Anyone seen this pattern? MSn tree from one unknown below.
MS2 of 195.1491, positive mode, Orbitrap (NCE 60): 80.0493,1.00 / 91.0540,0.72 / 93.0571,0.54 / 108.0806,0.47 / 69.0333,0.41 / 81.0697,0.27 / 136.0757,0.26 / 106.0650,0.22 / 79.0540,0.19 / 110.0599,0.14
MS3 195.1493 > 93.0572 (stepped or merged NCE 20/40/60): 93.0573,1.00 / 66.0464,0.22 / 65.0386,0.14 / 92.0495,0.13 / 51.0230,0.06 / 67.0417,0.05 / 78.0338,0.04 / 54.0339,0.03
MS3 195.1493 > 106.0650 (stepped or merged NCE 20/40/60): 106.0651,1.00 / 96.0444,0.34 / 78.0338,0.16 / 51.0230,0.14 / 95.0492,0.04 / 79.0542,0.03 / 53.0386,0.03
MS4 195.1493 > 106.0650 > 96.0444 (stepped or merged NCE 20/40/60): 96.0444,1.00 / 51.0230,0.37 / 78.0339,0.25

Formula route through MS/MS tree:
C11H19N2O+ -(C5H12NO)-> C6H7N+
C11H19N2O+ -(C4H11NO)-> C7H8N+
1. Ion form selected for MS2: [M]+
2. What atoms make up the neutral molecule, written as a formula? C11H19N2O+
3. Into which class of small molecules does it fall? Pyrrolidines / N-alkylpyrrolidines
4. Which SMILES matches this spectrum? C[N+](C)(C)CC#CCN1CCCC1=O
5. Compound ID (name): Oxotremorine M
